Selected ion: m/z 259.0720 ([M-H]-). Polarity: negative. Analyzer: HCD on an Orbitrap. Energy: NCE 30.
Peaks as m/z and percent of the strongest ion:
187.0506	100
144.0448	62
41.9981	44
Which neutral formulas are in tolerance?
C11H14F2N2OS (-0.8 ppm), C13H12N2O4 (-1.7 ppm), C6H18ClN4O3P (-4.7 ppm); 10 CHNOPSFCl formulas within 5 ppm
Deduce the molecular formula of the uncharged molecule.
C13H12N2O4
In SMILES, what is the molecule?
O=C(O)CCNC(=O)c1cc2ccccc2c(=O)[nH]1
Chemical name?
3-[(1-oxo-1,2-dihydroisoquinolin-3-yl)formamido]propanoic acid
